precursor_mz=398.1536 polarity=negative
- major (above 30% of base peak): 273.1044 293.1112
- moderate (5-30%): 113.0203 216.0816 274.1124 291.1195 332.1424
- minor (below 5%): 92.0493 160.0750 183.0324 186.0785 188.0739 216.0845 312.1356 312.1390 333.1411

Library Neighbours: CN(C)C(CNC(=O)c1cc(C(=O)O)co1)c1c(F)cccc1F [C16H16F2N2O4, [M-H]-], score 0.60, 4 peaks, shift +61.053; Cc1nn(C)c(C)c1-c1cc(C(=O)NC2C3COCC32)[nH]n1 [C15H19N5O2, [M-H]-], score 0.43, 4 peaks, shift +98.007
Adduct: [M+HCOO]-
Neutral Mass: 353.1551
Formula: C17H21F2N3O3
Precursor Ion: C18H22F2N3O5-
Fragments: 312.1356 C17H18N3O3-; 293.1112 C15H15F2N2O2-; 273.1044 C15H14FN2O2-
Rdbe: 8
Smiles: CNC(=O)C1CCCN1C(=O)CC(NC(C)=O)c1c(F)cccc1F
Name: 1-[3-(2,6-difluorophenyl)-3-acetamidopropanoyl]-N-methylpyrrolidine-2-carboxamide
Instrument: Bruker timsTOF Pro 2
Collision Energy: stepped 20/40/60 eV
Ccs: 188.9
